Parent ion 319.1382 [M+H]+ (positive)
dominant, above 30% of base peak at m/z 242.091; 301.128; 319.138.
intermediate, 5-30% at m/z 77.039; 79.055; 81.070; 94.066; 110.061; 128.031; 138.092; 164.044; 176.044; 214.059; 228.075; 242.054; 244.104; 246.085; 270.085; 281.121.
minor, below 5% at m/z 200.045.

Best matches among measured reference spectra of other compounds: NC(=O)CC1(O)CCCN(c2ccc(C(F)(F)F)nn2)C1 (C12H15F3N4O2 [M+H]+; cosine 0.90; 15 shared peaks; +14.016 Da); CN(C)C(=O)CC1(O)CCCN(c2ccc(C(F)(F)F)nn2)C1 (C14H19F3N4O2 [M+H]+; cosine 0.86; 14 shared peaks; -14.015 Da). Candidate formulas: C13H17F3N4O2 (+1.8 ppm), C11H22N6OS2 (+4.0 ppm), C10H18N6O6 (+6.7 ppm), C13H23ClN4OS (+8.8 ppm); 45 CHNOPSFCl formulas within 10 ppm. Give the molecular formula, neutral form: C13H17F3N4O2. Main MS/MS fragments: 301.128 C13H16F3N4O+; 281.121 C13H15F2N4O+; 270.085 C12H11F3N3O+; 242.091 C11H11F3N3+; 214.059 C9H7F3N3+; 176.044 C6H5F3N3+; 164.044 C5H5F3N3+; 79.055 C6H7+. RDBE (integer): 6. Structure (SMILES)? CNC(=O)CC1(O)CCCN(c2ccc(C(F)(F)F)nn2)C1. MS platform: Bruker timsTOF Pro 2. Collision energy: 20/40/60 eV combined. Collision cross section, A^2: 166.7.
